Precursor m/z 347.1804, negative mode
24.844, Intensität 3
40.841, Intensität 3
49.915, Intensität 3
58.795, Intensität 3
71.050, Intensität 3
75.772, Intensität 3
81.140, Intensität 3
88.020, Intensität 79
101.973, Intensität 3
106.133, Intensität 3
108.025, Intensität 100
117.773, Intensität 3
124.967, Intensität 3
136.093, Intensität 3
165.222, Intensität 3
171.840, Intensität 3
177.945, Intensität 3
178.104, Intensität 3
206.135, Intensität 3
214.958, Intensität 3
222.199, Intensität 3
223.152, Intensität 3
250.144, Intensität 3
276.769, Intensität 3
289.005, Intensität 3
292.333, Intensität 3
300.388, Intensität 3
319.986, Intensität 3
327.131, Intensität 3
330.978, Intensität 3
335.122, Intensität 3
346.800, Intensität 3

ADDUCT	[M-H]-
CANDIDATE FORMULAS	C16H26F2N2O4 (+4.6 ppm), C11H24F4N6O2 (-5.8 ppm), C11H25ClN10O (-7.1 ppm), C16H29ClF4O (+9.7 ppm); 42 CHNOPSFCl formulas within 10 ppm
FORMULA	C16H26F2N2O4
RDBE	4
NAME	cyclohexylmethyl 4-[difluoro(methylcarbamoyl)methyl]-4-hydroxypiperidine-1-carboxylate
SMILES	CNC(=O)C(F)(F)C1(O)CCN(C(=O)OCC2CCCCC2)CC1
INSTRUMENT	Bruker timsTOF Pro 2
COLLISION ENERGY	40 eV
CCS	208.5
